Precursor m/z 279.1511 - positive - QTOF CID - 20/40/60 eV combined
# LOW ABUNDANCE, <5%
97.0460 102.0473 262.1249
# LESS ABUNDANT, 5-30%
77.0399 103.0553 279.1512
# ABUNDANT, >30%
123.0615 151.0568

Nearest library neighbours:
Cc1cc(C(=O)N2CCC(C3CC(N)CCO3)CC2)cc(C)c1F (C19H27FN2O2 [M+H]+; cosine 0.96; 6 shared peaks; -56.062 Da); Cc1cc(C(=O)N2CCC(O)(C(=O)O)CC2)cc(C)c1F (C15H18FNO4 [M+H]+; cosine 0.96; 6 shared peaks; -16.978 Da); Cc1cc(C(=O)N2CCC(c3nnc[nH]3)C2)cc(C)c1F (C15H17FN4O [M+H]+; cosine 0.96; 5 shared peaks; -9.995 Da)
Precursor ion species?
[M+H]+
So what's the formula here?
C15H19FN2O2
Please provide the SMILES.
Cc1cc(C(=O)N2CC(C)C(C(N)=O)C2)cc(C)c1F
